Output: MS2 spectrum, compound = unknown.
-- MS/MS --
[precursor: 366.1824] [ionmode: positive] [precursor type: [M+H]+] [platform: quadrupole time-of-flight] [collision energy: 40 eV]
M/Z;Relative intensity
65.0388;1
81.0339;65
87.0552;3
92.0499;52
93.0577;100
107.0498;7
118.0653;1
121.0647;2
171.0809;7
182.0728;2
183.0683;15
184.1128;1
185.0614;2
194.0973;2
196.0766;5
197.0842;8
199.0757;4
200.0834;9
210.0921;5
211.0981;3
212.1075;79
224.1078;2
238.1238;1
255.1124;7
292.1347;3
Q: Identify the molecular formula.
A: C21H23N3O3
Q: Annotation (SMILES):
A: CC(NC(=O)N(C)Cc1ccco1)c1cccc(OCc2ccccn2)c1
